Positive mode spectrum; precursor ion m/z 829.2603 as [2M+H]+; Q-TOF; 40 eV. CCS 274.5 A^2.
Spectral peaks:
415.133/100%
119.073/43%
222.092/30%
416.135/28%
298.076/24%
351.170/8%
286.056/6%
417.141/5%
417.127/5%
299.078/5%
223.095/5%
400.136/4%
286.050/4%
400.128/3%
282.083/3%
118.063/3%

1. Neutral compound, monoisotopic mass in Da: 414.1249
2. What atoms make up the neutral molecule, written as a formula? C21H22N2O5S
3. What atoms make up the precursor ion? C42H45N4O10S2+
4. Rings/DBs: 12
5. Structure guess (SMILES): c12ccccc1CCN2S(=O)(=O)c1cccc(C(=O)OCC(=O)N2CCCC2)c1
